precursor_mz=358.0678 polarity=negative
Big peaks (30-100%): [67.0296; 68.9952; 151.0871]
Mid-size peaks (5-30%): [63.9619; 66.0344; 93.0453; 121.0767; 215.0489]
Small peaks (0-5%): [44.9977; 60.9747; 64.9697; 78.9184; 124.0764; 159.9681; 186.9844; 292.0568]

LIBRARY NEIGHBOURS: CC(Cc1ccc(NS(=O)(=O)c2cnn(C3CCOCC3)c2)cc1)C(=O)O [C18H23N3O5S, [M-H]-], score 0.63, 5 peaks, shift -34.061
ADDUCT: [M+HCOO]-
FORMULA: C10H14F3N3O3S
FRAGMENTS: 151.0871 C8H11N2O-; 68.9952 CF3-; 67.0296 C3H3N2-
SMILES: O=S(=O)(NCC(F)(F)F)c1cnn(C2CCOCC2)c1
INSTRUMENT: Orbitrap ID-X
COLLISION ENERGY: 60% (normalized)
